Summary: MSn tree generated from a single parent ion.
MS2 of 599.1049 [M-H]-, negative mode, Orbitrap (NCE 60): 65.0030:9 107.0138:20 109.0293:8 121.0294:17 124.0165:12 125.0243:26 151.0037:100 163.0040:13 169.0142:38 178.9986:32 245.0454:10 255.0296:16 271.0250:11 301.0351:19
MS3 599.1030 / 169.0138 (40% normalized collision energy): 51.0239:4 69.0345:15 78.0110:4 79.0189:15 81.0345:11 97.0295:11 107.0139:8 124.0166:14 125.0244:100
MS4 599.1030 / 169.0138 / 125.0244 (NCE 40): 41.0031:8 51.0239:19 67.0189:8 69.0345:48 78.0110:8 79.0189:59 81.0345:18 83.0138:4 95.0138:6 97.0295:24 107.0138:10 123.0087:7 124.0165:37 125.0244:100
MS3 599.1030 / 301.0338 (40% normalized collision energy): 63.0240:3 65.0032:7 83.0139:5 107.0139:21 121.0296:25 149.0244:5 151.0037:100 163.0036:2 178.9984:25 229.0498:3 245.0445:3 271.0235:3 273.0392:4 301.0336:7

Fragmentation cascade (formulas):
C28H23O15-, minus C21H18O10 gives C7H5O5-, minus CO2 gives C6H5O3-
C28H23O15-, minus C13H14O8 gives C15H9O7-
- Write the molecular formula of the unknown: C28H24O15
- Which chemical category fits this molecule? Phenylpropanoids and polyketides > Flavonoids > Flavonoid glycosides
- Write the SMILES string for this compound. O(C(=O)c1cc(O)c(O)c(O)c1)C1C(O)C(C)OC(Oc2c(-c3ccc(O)c(O)c3)oc3cc(O)cc(O)c3c2=O)C1O
- So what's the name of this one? 3''-Galloylquercitrin
